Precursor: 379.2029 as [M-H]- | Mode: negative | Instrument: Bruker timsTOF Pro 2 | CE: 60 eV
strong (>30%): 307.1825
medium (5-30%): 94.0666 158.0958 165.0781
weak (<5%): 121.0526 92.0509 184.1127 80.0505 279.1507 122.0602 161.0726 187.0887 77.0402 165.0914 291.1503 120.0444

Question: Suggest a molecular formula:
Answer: C23H28N2O3
Question: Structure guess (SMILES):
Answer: c1(C2CC3CCC(C2)N3C(=O)c2c(C)[nH]c(C(=O)OCC)c2C)ccccc1
